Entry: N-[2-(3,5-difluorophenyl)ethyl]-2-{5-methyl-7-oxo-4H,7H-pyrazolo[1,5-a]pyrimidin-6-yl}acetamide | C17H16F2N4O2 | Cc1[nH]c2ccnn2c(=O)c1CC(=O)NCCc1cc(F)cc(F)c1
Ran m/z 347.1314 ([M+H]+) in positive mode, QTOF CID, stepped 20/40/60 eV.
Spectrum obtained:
'77.0395': 44
'79.0549': 36
'106.0656': 47
'134.0610': 120
'162.0670': 1000
'190.0617': 439 = C9H8N3O2+
'347.1321': 80 = C17H17F2N4O2+
CCS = 167.4
